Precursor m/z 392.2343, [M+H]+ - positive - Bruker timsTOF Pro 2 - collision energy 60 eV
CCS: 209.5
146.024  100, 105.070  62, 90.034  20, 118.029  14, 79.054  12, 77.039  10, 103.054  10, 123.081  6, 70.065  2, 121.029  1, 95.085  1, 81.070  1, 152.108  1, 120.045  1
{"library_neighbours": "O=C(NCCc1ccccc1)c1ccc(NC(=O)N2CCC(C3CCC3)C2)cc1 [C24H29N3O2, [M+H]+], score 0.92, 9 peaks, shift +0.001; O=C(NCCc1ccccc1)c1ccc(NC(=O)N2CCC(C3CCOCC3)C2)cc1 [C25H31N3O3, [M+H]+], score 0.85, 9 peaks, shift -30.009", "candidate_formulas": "C18H34ClF4NO (+1.3 ppm), C24H29N3O2 (+2.7 ppm), C18H31F2N3O4 (-3.2 ppm), C18H34ClN3O4 (+8.3 ppm), C16H28F3N7O (-9.5 ppm); 44 CHNOPSFCl formulas within 10 ppm", "formula": "C24H29N3O2", "precursor_ion": "C24H30N3O2+", "fragments": "146.024 C8H4NO2+, 123.081 C8H11O+, 118.029 C7H4NO+, 105.070 C8H9+, 103.054 C8H7+, 90.034 C6H4N+, 79.054 C6H7+, 77.039 C6H5+", "name": "N-{4-[(2-phenylethyl)carbamoyl]phenyl}-6-azaspiro[2.6]nonane-6-carboxamide", "smiles": "O=C(NCCc1ccccc1)c1ccc(NC(=O)N2CCCC3(CC2)CC3)cc1"}
